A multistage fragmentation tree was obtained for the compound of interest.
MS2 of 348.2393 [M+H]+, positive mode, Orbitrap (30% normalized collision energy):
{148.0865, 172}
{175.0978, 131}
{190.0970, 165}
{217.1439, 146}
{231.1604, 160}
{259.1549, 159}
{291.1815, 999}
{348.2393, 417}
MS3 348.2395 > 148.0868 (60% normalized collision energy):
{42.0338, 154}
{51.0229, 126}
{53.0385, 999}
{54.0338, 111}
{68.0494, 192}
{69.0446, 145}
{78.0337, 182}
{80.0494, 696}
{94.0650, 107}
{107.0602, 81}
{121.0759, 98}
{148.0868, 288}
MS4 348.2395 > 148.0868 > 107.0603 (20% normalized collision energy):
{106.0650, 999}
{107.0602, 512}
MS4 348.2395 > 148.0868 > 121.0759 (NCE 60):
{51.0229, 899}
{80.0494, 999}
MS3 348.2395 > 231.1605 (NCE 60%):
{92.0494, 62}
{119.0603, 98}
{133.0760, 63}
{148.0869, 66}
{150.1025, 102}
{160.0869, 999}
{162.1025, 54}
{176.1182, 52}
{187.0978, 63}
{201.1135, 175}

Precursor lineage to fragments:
C18H30N5O2+ -(C10H20N2O2)-> C8H10N3+ -(C2H3N)-> C6H7N2+
C18H30N5O2+ -(C10H20N2O2)-> C8H10N3+ -(CHN)-> C7H9N2+
C18H30N5O2+ -(C5H11NO2)-> C13H19N4+
- Which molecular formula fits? C18H29N5O2
- SMILES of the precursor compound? CCC(C)(OC)C(=O)N1CCc2nc(N3CCN(C)CC3)ncc2C1
